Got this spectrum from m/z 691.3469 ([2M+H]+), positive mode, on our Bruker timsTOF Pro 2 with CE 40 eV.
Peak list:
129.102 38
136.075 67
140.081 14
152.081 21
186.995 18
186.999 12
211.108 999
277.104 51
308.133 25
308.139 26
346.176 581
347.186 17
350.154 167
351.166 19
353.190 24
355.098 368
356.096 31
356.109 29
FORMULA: C18H23N3O4
PRECURSOR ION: C36H47N6O8+
FRAGMENTS: 346.176 C18H24N3O4+; 211.108 C10H15N2O3+; 136.075 C8H10NO+; 129.102 C6H13N2O+
NAME: 1-(4-methoxyphenyl)-N-methyl-N-(1-methyl-2-oxopyrrolidin-3-yl)-5-oxopyrrolidine-3-carboxamide
SMILES: COc1ccc(N2CC(C(=O)N(C)C3CCN(C)C3=O)CC2=O)cc1
